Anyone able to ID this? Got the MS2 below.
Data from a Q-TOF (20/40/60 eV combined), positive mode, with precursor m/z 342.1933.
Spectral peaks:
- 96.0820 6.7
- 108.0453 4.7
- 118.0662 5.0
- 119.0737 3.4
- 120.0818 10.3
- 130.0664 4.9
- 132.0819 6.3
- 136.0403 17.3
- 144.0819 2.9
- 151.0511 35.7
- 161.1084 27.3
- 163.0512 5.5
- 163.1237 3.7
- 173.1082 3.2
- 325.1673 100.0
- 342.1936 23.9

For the [M+H]+ case the neutral comes to 342.1933 - 1.0073 = 341.1860 Da.
Of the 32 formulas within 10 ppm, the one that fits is C18H23N5O2 (+2.5 ppm, RDBE 10).
Taking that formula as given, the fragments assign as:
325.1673 C18H21N4O2+, loss of ammonia (H3N)
163.0512 C8H7N2O2+, loss of C10H17N3
161.1084 C10H13N2+, loss of C8H11N3O2
151.0511 C7H7N2O2+, loss of C11H17N3
136.0403 C7H6NO2+, loss of C11H18N4
132.0819 C9H10N+, loss of C9H14N4O2
120.0818 C8H10N+, loss of C10H14N4O2
118.0662 C8H8N+, loss of C10H16N4O2
96.0820 C6H10N+, loss of C12H14N4O2
On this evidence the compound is 1-methyl-N2-{[(2R,3S)-1-methyl-2-(pyridin-3-yl)pyrrolidin-3-yl]methyl}-1H-pyrrole-2,4-dicarboxamide (C18H23N5O2), SMILES O=C(N)c1cc(C(=O)NCC2CCN(C)C2c2cccnc2)n(C)c1.
